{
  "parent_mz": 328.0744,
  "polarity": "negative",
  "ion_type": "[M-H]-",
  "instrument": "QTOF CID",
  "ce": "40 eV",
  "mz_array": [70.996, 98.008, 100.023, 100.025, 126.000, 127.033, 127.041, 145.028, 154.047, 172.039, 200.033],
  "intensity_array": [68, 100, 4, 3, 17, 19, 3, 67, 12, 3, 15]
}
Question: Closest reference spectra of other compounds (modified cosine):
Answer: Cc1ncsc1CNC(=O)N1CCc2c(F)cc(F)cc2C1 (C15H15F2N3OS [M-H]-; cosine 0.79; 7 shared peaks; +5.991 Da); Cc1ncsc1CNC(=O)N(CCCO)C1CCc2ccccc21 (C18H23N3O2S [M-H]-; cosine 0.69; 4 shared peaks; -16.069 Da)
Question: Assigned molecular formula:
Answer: C14H14F3N3OS
Question: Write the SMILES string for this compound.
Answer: Cc1ncsc1CNC(=O)NCc1cccc(C(F)(F)F)c1
Question: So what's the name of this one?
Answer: 3-[(4-methyl-1,3-thiazol-5-yl)methyl]-1-{[3-(trifluoromethyl)phenyl]methyl}urea
